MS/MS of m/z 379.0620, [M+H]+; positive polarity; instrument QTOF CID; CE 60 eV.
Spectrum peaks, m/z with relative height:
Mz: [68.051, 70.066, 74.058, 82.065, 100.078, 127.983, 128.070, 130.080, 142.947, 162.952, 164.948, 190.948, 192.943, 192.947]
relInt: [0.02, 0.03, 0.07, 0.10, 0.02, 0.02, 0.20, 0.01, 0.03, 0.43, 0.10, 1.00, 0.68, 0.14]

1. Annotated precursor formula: C15H18Cl2FN2O4+
2. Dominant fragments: 190.948 C7H2Cl2FO+; 162.952 C6H2Cl2F+; 128.070 C6H10NO2+
3. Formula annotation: C15H17Cl2FN2O4
4. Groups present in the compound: carboxylic acid, amide, tertiary amine, benzene ring, morpholine, aryl fluoride, aryl chloride
5. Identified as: 2-({[4-(2,4-dichloro-5-fluorobenzoyl)morpholin-2-yl]methyl}(methyl)amino)acetic acid
6. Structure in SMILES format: O1CCN(C(=O)c2cc(F)c(Cl)cc2Cl)CC1CN(C)CC(=O)O
